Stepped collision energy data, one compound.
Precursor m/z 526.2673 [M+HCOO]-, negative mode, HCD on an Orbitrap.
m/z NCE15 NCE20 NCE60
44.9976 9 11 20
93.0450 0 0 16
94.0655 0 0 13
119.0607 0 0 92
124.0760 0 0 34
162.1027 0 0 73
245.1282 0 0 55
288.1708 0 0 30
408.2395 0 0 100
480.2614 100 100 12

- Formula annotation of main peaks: 480.2614 C26H34N5O4-, 288.1708 C16H22N3O2-, 245.1282 C14H17N2O2-, 162.1027 C9H12N3-, 124.0760 C7H10NO-, 119.0607 C7H7N2-, 94.0655 C6H8N-, 93.0450 C5H5N2-
- Proposed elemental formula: C26H35N5O4
- Annotated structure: CCOC(=O)c1[nH]c(C)c(C(=O)N2CCC(CC(=O)N3CCN(c4ccccn4)CC3)CC2)c1C
